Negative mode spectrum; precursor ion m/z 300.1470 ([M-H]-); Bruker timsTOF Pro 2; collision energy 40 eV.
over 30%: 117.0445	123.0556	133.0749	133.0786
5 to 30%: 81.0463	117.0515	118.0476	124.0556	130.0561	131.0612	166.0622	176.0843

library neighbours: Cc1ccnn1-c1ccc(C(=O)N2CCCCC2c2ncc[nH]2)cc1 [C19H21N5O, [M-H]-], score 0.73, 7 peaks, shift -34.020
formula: C15H19N5O2
groups: amide, piperidine, imidazole
smiles: c1(C2CCCCN2C(=O)c2cc(C(N)=O)cn2C)ncc[nH]1
